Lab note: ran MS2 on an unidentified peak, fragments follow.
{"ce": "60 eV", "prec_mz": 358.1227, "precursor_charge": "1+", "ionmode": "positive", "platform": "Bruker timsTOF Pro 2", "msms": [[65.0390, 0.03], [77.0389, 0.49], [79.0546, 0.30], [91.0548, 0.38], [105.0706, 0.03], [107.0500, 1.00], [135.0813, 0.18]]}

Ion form [M+H]+; neutral M computed as 358.1227 - 1.0073 = 357.1154.
Taking C18H19N3O3S from the 85 candidates at 10 ppm (+2.0 ppm error, RDBE 11).
Fragment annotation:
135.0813 C9H11O+, loss of C9H9N3O2S
107.0500 C7H7O+, loss of C11H13N3O2S
105.0706 C8H9+, loss of C10H11N3O3S
91.0548 C7H7+, loss of C11H13N3O3S; benzyl/tropylium
79.0546 C6H7+, loss of C12H13N3O3S
77.0389 C6H5+, loss of C12H15N3O3S; phenyl
65.0390 C5H5+, loss of C13H15N3O3S
For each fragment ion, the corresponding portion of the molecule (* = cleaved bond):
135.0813 *Cc1cccc(OCC)c1
91.0548 *Cc1cccc(*)c1
79.0546 *c1cccc(*)c1
77.0389 *c1cccc(*)c1
Taken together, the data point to CCOc1cccc(CNc2ncnc3ccc(S(C)(=O)=O)cc23)c1 (C18H19N3O3S).
